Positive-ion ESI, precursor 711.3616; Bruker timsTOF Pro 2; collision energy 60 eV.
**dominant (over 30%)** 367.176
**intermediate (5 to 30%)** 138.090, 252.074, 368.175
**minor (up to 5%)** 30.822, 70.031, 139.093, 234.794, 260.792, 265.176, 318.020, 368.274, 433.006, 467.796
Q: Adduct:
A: [2M+Na]+
Q: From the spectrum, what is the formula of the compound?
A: C18H24N4O3
Q: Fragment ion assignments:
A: 252.074 C12H11N3NaO2+, 138.090 C6H13NNaO+
Q: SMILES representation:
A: COc1ccc(Cn2ccc(NC(=O)N3CC(O)C(C)(C)C3)n2)cc1
